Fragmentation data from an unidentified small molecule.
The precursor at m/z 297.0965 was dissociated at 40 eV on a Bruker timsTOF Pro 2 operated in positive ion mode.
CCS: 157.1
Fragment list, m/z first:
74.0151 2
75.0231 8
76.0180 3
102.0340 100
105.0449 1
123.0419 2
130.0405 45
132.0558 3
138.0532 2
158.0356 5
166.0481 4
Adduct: [M+H]+. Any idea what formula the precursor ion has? C13H12F3N4O+. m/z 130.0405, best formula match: C7H4N3+. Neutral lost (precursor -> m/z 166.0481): C7H5N3. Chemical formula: C13H11F3N4O. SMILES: O=C(c1nnc2ccccc2n1)N1CCCC1C(F)(F)F. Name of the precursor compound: 3-[(2S)-2-(trifluoromethyl)pyrrolidine-1-carbonyl]-1,2,4-benzotriazine.
